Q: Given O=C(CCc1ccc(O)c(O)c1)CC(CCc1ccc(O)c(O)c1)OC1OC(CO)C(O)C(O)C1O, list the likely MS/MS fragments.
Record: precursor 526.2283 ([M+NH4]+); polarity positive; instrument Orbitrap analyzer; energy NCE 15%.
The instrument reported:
[
329.1388, 1.000
347.1492, 0.237
163.0756, 0.186
149.0599, 0.066
165.0547, 0.030
311.1282, 0.024
]
